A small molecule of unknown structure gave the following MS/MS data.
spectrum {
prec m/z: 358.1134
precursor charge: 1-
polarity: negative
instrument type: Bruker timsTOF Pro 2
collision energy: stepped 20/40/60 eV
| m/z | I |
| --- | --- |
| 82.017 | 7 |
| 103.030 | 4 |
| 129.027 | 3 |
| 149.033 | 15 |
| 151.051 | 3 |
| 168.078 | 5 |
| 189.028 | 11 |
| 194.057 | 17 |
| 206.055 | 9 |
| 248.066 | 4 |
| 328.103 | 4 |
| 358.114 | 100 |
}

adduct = [M-H]-
formula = C14H16F3N5O3
smiles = Cc1cn(CC(=O)NC2COCC2Oc2cn[nH]c2)nc1C(F)(F)F
name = 2-[4-methyl-3-(trifluoromethyl)-1H-pyrazol-1-yl]-N-[(3S,4S)-4-(1H-pyrazol-4-yloxy)oxolan-3-yl]acetamide
